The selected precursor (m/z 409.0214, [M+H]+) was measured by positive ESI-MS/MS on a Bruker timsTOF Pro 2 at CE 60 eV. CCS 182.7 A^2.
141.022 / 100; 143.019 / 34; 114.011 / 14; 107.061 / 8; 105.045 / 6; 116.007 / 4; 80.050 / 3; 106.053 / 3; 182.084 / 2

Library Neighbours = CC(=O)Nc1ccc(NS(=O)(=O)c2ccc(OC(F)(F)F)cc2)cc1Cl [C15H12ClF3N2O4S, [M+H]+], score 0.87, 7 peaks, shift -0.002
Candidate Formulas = C13H14ClF4O6P (-2.8 ppm), C17H3F3N8S (-3.0 ppm), C15H12ClF3N2O4S (-4.2 ppm), C14H15F2N2O4PS2 (-9.2 ppm); 290 CHNOPSFCl formulas within 10 ppm
Formula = C15H12ClF3N2O4S
Fragments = 107.061 C6H7N2+; 105.045 C6H5N2+
Smiles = CC(=O)Nc1ccc(NS(=O)(=O)c2cccc(OC(F)(F)F)c2)cc1Cl
Name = N-{2-chloro-4-[3-(trifluoromethoxy)benzenesulfonamido]phenyl}acetamide
